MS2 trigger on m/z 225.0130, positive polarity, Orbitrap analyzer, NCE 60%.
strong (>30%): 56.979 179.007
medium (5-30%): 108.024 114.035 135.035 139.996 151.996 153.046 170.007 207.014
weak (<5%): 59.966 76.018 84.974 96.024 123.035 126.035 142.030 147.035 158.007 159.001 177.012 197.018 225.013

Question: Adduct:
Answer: [M+H]+
Question: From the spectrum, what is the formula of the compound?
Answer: C9H5FN2O2S
Question: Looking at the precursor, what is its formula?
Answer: C9H6FN2O2S+
Question: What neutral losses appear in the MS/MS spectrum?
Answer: CO (carbon monoxide) to 197.018, CH2O2 (formic acid (or H2O + CO)) to 179.007
Question: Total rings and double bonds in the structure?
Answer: 8
Question: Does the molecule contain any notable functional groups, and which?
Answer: carboxylic acid; pyridine; thiazole; aryl fluoride
Question: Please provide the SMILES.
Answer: O=C(O)c1csc(-c2ncccc2F)n1
